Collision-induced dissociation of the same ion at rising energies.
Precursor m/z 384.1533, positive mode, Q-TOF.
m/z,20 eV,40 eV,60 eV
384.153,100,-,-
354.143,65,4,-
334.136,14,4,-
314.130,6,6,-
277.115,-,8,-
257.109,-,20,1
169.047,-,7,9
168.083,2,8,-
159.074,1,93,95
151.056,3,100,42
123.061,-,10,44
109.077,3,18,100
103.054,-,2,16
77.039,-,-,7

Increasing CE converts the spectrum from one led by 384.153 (C18H21F3N3O3+) to one led by 109.077 (C6H9N2+).
1. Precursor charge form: [M+H]+
2. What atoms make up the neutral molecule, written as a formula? C18H20F3N3O3
3. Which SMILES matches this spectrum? Cc1nn(C(F)F)c(C)c1CC(=O)NCCc1cc(F)cc2c1OCOC2
